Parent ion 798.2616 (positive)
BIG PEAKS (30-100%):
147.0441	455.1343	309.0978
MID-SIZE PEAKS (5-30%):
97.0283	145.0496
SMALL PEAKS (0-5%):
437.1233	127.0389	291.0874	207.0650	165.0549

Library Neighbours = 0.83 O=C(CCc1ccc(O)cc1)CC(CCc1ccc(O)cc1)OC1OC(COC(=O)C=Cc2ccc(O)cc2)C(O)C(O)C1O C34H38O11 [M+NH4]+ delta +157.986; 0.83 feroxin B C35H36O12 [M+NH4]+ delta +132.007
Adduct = [M+NH4]+
Neutral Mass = 780.2265
Formula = C39H40O17
Diagnostic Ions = 147.0441 = coumaroyl acylium
Class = Cinnamic acids and derivatives / Hydroxycinnamic acids and derivatives
Smiles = O=C(C=Cc1ccc(O)cc1)OCC1OC(OC2(CO)OC(CO)C(OC(=O)C=Cc3ccc(O)cc3)C2O)C(OC(=O)C=Cc2ccc(O)cc2)C(O)C1O
Name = Myricadenin A
Instrument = Orbitrap ID-X
Collision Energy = 20% (normalized)
